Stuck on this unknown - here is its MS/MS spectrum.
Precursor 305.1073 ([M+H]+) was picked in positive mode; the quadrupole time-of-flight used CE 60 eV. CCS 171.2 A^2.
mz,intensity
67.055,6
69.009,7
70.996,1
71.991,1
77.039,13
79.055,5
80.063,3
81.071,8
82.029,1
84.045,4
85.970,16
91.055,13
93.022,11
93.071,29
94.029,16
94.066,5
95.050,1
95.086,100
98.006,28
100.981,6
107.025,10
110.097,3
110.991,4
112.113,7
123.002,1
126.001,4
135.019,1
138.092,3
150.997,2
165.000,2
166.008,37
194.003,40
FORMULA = C14H16N4O2S
SMILES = O=C(Nc1nnc(-c2ccco2)s1)N1CC2CCCC2C1
